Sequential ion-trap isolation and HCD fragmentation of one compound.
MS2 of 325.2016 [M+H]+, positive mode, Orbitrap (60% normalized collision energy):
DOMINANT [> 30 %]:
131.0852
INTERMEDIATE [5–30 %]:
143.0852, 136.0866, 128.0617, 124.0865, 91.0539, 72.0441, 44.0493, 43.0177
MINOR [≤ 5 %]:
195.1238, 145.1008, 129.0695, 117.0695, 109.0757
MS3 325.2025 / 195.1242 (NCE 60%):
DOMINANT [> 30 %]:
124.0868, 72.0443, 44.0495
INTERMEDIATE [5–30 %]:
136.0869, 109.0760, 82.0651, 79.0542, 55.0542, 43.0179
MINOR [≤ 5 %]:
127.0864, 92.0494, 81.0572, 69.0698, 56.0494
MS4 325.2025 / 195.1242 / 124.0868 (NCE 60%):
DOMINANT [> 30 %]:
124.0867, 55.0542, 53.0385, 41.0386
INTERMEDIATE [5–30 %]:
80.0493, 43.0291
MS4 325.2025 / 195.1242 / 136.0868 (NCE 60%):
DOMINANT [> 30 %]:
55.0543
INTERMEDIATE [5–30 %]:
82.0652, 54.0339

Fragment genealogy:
C19H25N4O+, minus C10H10 gives C9H15N4O+, minus C3H5NO gives C6H10N3+
C19H25N4O+, minus C10H10 gives C9H15N4O+, minus C2H5NO gives C7H10N3+
Formula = C19H24N4O
Smiles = C1CCCc2c1nnn2CC(=O)N(C)C1CCCc2ccccc21
